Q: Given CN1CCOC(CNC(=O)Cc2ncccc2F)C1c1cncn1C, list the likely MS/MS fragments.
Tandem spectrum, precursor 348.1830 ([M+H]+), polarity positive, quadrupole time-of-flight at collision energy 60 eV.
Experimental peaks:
above 30% of base peak: 109.0764 [C6H9N2+] 110.0405 [C6H5FN+] 112.0760 [C6H10NO+] 125.0714 [C6H9N2O+]
5-30%: 82.0650 [C5H8N+] 83.0292 83.0602 [C4H7N2+] 95.0604 [C5H7N2+] 96.0447 [C5H6NO+] 96.0683 137.0711 [C7H9N2O+] 138.0353 [C7H5FNO+] 154.0977 [C7H12N3O+] 180.0780 [C8H10N3O2+]
